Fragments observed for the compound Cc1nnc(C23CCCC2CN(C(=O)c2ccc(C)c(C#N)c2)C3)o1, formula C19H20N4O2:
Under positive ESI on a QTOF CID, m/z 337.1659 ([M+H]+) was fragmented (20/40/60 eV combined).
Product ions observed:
mz,intensity
89.0390,17
116.0499,43
144.0450,100
192.1140,4
337.1666,85
Ion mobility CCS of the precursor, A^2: 185.0
